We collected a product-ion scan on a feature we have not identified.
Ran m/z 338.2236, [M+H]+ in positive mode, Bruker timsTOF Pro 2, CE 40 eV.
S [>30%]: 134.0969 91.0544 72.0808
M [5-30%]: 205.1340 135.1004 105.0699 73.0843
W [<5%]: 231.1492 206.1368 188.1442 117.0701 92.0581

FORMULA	C21H27N3O
NAME	3-benzyl-1-[2-methyl-2-(1,2,3,4-tetrahydroisoquinolin-2-yl)propyl]urea
SMILES	CC(C)(CNC(=O)NCc1ccccc1)N1CCc2ccccc2C1
